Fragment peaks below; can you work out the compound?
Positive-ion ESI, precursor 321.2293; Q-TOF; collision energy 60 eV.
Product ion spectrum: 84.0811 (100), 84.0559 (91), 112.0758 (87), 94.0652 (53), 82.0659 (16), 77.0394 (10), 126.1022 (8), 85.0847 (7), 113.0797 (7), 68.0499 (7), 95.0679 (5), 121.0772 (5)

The [M+H]+ assignment implies a neutral mass of 321.2293 - 1.0073 = 320.2220 Da.
Considering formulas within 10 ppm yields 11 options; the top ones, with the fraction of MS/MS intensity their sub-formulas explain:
C17H28N4O2 +2.5 ppm, 95%
C10H25FN10O +7.3 ppm, 95%
C12H26F2N8 -8.8 ppm, 93%
Result: C17H28N4O2 (+2.5 ppm, RDBE 6). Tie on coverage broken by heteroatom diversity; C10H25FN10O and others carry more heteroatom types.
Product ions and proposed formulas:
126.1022 C6H12N3+, loss of C11H17NO2
112.0758 C6H10NO+, loss of C11H19N3O
94.0652 C6H8N+, loss of C11H21N3O2
84.0811 C5H10N+, loss of C12H19N3O2; tetrahydropyridinium (piperidine type)
84.0559 C3H6N3+, loss of C14H23NO2
82.0659 C5H8N+, loss of C12H21N3O2
77.0394 C6H5+, loss of C11H24N4O2
Annotated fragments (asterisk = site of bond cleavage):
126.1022 *Nc1ccnn1C(C)C
84.0811 *C1CCN(*)CC1
84.0559 *Nc1ccnn1*
82.0659 *C1CCN(*)CC1
Which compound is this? 1-(2,2-dimethylpropanoyl)-N-[1-(propan-2-yl)-1H-pyrazol-5-yl]piperidine-4-carboxamide, C17H28N4O2, SMILES CC(C)n1nccc1NC(=O)C1CCN(C(=O)C(C)(C)C)CC1.
